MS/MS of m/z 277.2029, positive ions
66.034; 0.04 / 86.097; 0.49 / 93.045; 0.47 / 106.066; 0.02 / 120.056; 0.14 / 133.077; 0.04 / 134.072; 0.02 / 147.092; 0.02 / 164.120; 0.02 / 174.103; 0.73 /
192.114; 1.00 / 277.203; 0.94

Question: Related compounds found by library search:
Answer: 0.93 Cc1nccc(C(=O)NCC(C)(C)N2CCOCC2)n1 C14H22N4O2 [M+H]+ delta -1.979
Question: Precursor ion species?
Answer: [M+H]+
Question: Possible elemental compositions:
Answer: C12H25FN4O2 (-1.9 ppm), C15H24N4O (+2.2 ppm), C15H32S2 (+3.9 ppm), C14H29ClN2O (-4.4 ppm), C12H28N4OS (-10.0 ppm); 8 CHNOPSFCl formulas within 10 ppm
Question: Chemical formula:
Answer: C15H24N4O
Question: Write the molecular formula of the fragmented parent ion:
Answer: C15H25N4O+
Question: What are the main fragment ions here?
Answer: 192.114 C10H14N3O+, 174.103 C10H12N3+, 120.056 C6H6N3+, 93.045 C5H5N2+, 86.097 C5H12N+
Question: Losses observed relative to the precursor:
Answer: C5H11N (piperidine) to 192.114
Question: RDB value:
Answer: 6
Question: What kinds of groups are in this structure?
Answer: amide, tertiary amine, piperidine, pyrimidine
Question: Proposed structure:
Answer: Cc1nccc(C(=O)NCC(C)(C)N2CCCCC2)n1
Question: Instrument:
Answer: Bruker timsTOF Pro 2
Question: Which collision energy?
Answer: 20/40/60 eV combined
Question: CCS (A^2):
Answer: 167.7
